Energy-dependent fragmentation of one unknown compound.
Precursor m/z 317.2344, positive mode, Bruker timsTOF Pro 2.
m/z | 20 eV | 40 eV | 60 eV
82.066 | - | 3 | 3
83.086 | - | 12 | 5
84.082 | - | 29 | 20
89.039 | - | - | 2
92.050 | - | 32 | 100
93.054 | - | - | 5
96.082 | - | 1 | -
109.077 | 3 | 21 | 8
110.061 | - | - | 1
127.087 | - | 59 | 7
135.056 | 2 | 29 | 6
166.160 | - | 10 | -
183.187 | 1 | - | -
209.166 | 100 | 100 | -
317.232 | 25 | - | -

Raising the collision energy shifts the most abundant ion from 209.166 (C12H21N2O+) to 92.050 (C6H6N+).
1. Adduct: [M+H]+
2. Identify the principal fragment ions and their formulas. 209.166 C12H21N2O+; 135.056 C7H7N2O+; 127.087 C6H11N2O+; 109.077 C6H9N2+; 92.050 C6H6N+; 84.082 C5H10N+; 83.086 C6H11+
3. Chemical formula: C18H28N4O
4. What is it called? 1-(1-cyclohexylpiperidin-4-yl)-3-[(pyridin-2-yl)methyl]urea
5. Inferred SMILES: O=C(NCc1ccccn1)NC1CCN(C2CCCCC2)CC1
